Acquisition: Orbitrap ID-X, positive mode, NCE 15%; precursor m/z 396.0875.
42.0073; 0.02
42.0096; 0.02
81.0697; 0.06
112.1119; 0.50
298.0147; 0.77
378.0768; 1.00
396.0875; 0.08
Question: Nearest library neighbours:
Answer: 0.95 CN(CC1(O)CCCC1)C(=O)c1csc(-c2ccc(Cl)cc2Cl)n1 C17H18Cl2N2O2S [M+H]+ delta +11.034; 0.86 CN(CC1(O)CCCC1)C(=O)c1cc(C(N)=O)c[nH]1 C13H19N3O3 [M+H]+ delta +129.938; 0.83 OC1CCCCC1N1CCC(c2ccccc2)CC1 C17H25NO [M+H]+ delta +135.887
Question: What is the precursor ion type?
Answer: [M+H]+
Question: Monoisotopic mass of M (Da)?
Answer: 395.0803
Question: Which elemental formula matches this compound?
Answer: C18H19Cl2N3O3
Question: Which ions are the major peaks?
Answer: 378.0768 C18H18Cl2N3O2+, 298.0147 C12H10Cl2N3O2+, 112.1119 C7H14N+
Question: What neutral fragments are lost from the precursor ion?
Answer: H2O (water) to 378.0768
Question: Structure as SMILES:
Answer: CN(CC1(O)CCCC1)C(=O)c1ccc(Oc2cccc(Cl)c2Cl)nn1
